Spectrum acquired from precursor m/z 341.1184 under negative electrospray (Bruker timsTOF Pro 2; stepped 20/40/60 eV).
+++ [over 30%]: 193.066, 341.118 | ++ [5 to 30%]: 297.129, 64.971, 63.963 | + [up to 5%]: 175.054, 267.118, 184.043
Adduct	[M-H]-
Neutral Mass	342.1249
Formula	C15H22N2O5S
Smiles	Cc1cc(C(=O)O)cc(S(=O)(=O)NCCN2CCOCC2)c1C
